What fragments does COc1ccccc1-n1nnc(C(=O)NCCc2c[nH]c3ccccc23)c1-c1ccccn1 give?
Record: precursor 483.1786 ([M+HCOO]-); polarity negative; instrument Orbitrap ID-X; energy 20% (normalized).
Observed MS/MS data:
mass/charge | intensity (%) | Ion
44.9976 | 97 | 
209.0713 | 7 | 
237.0762 | 6 | 
241.1085 | 34 | 
437.1730 | 100 | C25H21N6O2-
